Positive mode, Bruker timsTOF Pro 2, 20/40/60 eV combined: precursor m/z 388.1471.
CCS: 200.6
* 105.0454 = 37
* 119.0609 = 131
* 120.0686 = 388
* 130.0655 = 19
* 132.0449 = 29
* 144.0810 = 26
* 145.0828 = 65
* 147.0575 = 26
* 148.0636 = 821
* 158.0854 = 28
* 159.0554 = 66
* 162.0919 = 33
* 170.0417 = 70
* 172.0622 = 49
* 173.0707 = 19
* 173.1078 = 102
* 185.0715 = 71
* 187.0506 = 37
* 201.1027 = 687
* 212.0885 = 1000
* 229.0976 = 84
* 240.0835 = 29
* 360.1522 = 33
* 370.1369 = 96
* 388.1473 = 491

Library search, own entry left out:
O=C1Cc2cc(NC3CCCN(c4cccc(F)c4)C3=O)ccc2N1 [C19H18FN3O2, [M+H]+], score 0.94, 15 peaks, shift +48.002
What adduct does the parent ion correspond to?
[M+H]+
Exact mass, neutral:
387.1394
Deduce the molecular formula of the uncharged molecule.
C20H19F2N3O3
Molecular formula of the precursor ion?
C20H20F2N3O3+
Assign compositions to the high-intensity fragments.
212.0885 C11H12F2NO+; 201.1027 C12H13N2O+; 148.0636 C8H8N2O+; 120.0686 C7H8N2+; 119.0609 C7H7N2+
Please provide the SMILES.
c1cc(OC(F)F)ccc1N1CCCC(Nc2ccc3c(c2)CC(=O)N3)C1=O
